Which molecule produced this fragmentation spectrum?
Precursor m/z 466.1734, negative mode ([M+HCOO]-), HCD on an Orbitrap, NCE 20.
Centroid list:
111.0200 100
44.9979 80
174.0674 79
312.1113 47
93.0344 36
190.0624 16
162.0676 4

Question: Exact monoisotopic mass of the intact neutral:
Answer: 421.1750
Question: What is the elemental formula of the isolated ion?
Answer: C23H24N5O6-
Question: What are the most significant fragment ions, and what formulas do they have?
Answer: 312.1113 C15H14N5O3-; 174.0674 C9H8N3O-; 162.0676 C8H8N3O-; 111.0200 C4H3N2O2-; 93.0344 C6H5O-; 44.9979 CHO2-
Question: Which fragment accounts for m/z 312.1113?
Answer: C15H14N5O3-
Question: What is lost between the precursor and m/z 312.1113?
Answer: C8H10O3
Question: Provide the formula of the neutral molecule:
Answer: C22H23N5O4
Question: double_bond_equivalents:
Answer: 14
Question: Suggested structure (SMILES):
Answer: O=C(NCC(=O)N1CC(n2cc(COc3ccccc3)nn2)C1)OCc1ccccc1
